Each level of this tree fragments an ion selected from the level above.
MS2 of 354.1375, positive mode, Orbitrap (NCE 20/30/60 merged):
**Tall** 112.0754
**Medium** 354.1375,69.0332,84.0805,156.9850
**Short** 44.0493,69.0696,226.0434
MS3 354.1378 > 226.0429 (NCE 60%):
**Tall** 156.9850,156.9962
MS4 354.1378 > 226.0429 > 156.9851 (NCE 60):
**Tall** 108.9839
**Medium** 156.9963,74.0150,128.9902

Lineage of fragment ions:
C17H22ClFN3O2+ -(C6H12N2O)-> C11H10ClFNO+ -(C4H7N)-> C7H3ClFO+
Precursor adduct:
[M+H]+
Proposed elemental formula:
C17H21ClFN3O2
What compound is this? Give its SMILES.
O=C1CCCN1CCN1CCN(C(=O)c2ccc(Cl)cc2F)CC1
